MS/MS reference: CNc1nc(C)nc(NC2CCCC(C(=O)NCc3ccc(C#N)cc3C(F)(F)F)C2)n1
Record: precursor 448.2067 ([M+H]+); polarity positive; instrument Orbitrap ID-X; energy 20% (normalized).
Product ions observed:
**w (up to 5%)** 140.0932 [C5H10N5+] / 208.0947
**s (over 30%)** 248.1505 [C12H18N5O+] / 448.2068 [C21H25F3N7O+]
